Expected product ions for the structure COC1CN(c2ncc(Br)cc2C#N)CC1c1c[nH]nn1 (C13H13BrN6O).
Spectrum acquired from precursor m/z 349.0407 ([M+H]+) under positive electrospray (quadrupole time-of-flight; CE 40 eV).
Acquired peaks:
* 80.0496 33 (C5H6N+)
* 92.0505 34
* 93.0579 30
* 143.0493 27
* 182.0716 37 (C11H8N3+)
* 183.0793 86
* 193.0642 65
* 209.0829 66
* 210.0904 53
* 210.9748 25
* 221.9670 35 (C8H5BrN3+)
* 245.9792 31
* 247.9822 61 (C10H7BrN3+)
* 259.9821 100 (C11H7BrN3+)
* 260.9902 82
* 261.9976 65 (C11H9BrN3+)
